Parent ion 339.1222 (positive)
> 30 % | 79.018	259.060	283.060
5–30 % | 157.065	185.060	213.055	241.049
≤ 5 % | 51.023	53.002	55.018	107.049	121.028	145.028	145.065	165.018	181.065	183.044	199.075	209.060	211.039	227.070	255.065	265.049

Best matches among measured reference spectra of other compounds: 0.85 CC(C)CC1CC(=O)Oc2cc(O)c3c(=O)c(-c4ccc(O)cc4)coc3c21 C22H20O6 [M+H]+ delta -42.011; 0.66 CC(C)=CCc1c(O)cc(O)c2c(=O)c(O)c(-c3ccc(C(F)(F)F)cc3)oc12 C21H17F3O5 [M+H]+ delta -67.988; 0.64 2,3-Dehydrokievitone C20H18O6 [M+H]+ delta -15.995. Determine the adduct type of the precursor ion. [M+H]+. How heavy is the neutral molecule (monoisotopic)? 338.1154. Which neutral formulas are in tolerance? C20H18O5 (-1.5 ppm), C15H27ClO2S2 (+2.4 ppm), C9H20ClN8O2P (+4.1 ppm), C10H19ClF4N4O2 (+4.9 ppm); 40 CHNOPSFCl formulas within 5 ppm. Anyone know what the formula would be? C20H18O5. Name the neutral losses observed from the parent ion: C4H8 (butene) to 283.060. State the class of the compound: Phenylpropanoids and polyketides > Isoflavonoids. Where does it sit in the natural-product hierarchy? Shikimates and Phenylpropanoids; Isoflavonoids. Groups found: phenol; benzene ring; prenyl. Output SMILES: CC(C)=CCc1c(O)cc(O)c2c(=O)c(-c3ccc(O)cc3)coc12. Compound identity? Lupiwighteone. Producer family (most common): Fabaceae. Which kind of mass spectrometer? Orbitrap ID-X. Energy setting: 60% (normalized).
